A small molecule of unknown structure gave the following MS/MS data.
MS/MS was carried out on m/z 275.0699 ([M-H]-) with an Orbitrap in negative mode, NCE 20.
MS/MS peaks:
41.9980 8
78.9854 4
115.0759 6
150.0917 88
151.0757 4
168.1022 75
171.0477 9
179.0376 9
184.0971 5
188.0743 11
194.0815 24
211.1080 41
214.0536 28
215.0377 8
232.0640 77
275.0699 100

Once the [M-H]- adduct is accounted for, M = 275.0699 + 1.0073 = 276.0772 Da.
There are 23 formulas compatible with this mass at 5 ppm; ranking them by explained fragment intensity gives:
C10H16N2O5S -3.0 ppm, 100%
C12H13N4O2P -1.6 ppm, 55%
C8H18F2N2O2S2 -2.2 ppm, 54%
C12H13N4O2P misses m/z 211.1080; C10H16N2O5S gets it as C10H15N2O3-.
Selected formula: C10H16N2O5S (error -3.0 ppm, RDBE 4).
Fragment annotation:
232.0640 C9H14NO4S-, loss of isocyanic acid (CHNO)
214.0536 C9H12NO3S-, loss of CH3NO2
211.1080 C10H15N2O3-, loss of sulfur dioxide (O2S)
168.1022 C9H14NO2-, loss of CHNO3S
150.0917 C9H12NO-, loss of CH3NO4S
Fragmentation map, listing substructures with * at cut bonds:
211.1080 *CC1NC(=O)NC1C(*)CCCCC(=O)O
The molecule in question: Biotin sulfone (C10H16N2O5S), SMILES O=C(O)CCCCC1C2NC(=O)NC2CS1(=O)=O.
